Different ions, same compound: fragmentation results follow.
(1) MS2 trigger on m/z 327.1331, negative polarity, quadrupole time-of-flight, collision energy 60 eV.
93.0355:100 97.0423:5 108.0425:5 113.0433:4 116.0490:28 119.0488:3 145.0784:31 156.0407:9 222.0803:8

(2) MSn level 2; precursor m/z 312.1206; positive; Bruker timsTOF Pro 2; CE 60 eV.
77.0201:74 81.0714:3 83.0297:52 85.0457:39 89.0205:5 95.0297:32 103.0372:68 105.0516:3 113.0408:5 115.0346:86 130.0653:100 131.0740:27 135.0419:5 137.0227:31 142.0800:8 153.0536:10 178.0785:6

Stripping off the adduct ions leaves 328.1404 from 327.1331 as [M-H]-, 328.1399 from 312.1206 as [M+H-NH3]+.
Question: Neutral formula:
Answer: C16H19F3N2O2
Question: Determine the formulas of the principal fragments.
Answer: from the [M-H]- precursor, 156.0407 C5H7F3O2-; 116.0490 C8H6N-
Question: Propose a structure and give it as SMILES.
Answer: NC1c2ccccc2CC1NC(=O)C1(C(F)(F)F)CCOCC1
